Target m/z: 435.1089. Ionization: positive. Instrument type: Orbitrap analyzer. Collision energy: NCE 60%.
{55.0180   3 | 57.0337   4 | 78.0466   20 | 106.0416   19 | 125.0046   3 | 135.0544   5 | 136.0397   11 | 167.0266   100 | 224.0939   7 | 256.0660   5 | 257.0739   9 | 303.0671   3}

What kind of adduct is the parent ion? [M+H]+
Empirical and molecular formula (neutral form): C17H18N6O6S
PRECURSOR_FORMULA: C17H19N6O6S+
Which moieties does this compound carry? alcohol, nitro, thioether, benzene ring, imidazole, pyrimidine
Compound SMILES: [N+](=O)([O-])c1ccc(CSc2nc(N)nc3c2ncn3C2OC(CO)C(O)C2O)cc1
Known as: NBTGR
